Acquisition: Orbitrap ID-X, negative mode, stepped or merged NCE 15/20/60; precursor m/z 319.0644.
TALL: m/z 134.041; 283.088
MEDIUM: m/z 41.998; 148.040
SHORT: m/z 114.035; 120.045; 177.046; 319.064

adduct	[M+Cl]-
formula	C16H13FN2O2
smiles	O=C(NCc1cccc(O)c1)c1cc2cc(F)ccc2[nH]1
